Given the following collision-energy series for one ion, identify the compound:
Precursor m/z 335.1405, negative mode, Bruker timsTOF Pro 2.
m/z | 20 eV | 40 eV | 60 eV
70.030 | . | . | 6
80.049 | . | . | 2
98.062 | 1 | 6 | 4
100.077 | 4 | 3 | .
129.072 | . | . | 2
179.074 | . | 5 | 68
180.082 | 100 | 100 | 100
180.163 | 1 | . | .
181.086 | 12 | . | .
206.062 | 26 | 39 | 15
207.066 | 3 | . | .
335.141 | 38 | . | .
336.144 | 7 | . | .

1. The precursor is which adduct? [M-H]-
2. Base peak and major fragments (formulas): 206.062 C14H8NO-, 180.082 C13H10N-, 179.074 C13H9N-
3. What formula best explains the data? C20H20N2O3
4. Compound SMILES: O=C(Nc1ccc2c(c1)Cc1ccccc1-2)C(=O)N1CCCC1CO
